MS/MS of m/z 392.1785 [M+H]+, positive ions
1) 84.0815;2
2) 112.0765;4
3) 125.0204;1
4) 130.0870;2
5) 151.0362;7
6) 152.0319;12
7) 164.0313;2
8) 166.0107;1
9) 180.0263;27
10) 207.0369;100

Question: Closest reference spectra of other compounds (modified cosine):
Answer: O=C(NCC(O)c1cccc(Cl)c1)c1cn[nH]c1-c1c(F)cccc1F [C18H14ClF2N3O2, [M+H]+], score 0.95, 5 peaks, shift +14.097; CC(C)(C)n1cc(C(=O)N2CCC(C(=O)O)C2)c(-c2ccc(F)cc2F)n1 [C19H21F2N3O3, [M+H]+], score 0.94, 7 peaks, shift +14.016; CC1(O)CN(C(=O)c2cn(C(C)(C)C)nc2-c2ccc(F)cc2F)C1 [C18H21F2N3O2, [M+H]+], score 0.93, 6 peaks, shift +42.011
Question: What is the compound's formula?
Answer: C20H23F2N3O3
Question: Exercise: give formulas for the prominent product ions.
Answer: 207.0369 C10H5F2N2O+, 112.0765 C6H10NO+
Question: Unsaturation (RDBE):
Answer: 10
Question: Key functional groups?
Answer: carboxylic acid; amide; benzene ring; piperidine; pyrazole; aryl fluoride
Question: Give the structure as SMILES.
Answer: c1c(C(=O)N2CCC(C(=O)O)CC2)c(-c2ccc(F)cc2F)nn1C(C)(C)C
Question: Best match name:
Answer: 1-[1-tert-butyl-3-(2,4-difluorophenyl)-1H-pyrazole-4-carbonyl]piperidine-4-carboxylic acid
Question: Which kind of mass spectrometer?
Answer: Bruker timsTOF Pro 2
Question: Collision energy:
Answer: 60 eV
Question: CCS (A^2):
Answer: 194.2
